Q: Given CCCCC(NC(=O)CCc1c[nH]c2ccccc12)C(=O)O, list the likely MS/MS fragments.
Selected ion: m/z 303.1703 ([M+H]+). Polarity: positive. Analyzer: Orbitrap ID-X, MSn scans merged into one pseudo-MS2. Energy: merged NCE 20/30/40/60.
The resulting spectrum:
51.0229[5] 53.0385[4] 55.0178[3] 77.0385[20] 86.0962[14] 95.0491[22] 103.0541[19] 105.0447[7] 130.0649[100] 132.1016[14] 172.0756[12]
